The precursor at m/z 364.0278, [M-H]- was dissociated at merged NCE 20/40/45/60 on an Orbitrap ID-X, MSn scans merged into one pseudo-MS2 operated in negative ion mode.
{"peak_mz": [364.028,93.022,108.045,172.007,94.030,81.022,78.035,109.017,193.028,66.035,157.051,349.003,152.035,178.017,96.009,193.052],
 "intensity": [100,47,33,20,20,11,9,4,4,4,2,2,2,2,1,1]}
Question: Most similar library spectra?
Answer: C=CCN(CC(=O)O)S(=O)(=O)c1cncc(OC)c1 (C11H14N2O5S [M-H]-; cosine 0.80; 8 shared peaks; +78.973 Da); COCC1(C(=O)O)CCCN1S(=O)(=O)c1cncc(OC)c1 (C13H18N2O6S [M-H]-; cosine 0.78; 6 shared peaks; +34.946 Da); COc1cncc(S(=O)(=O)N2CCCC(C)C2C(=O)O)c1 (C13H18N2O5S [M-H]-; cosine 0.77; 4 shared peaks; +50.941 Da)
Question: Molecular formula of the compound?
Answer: C14H12ClN5O3S
Question: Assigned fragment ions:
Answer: 193.028 C8H6ClN4-, 172.007 C6H6NO3S-, 108.045 C6H6NO-, 94.030 C5H4NO-, 78.035 C5H4N-, 66.035 C4H4N-
Question: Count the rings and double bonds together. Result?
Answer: 11
Question: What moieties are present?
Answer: methoxy, sulfonamide, pyridine, pyrazole, aryl chloride
Question: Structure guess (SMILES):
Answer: COc1cncc(S(=O)(=O)Nc2ccn(-c3ncccc3Cl)n2)c1
